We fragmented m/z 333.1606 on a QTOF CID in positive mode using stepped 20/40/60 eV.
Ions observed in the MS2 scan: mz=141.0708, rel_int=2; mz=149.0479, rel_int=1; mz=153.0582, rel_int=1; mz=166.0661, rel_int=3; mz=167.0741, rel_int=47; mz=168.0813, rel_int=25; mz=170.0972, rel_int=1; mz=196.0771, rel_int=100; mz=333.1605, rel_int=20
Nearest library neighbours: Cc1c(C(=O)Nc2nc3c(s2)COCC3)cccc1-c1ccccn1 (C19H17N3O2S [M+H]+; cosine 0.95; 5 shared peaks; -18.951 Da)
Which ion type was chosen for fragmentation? [M+H]+
Top-ranked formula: C21H20N2O2
Assign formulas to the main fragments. 196.0771 C13H10NO+; 168.0813 C12H10N+; 167.0741 C12H9N+; 166.0661 C12H8N+
Single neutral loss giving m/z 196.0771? C8H11NO
Calculate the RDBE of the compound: 13
Anyone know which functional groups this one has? amide; methoxy; benzene ring; pyridine
In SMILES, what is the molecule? COc1ccc(C)cc1NC(=O)c1cccc(-c2ccccn2)c1C
